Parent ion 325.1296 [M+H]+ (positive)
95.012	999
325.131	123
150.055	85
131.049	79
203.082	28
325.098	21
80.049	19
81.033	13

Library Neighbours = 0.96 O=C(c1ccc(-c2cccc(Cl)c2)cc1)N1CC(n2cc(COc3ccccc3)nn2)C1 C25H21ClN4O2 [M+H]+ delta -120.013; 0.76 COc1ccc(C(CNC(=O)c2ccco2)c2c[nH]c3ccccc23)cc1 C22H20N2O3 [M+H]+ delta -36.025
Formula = C17H16N4O3
Fragments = 150.055 C8H8NO2+; 95.012 C5H3O2+
Smiles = O=C(c1ccoc1)N1CC(n2cc(COc3ccccc3)nn2)C1
Instrument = Orbitrap ID-X
Collision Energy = 15% (normalized)
